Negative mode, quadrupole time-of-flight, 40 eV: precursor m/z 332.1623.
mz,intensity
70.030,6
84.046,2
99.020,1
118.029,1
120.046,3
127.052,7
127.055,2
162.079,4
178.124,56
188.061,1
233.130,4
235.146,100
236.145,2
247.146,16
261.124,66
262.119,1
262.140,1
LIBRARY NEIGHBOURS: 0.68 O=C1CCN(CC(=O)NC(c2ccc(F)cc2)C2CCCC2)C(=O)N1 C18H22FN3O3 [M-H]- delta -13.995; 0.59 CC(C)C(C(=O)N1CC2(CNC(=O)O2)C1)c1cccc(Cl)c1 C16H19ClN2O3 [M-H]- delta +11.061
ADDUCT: [M-H]-
NEUTRAL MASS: 333.1689
FORMULA: C17H23N3O4
SMILES: CC(C)(C)OCc1cccc(NC(=O)CN2CCC(=O)NC2=O)c1
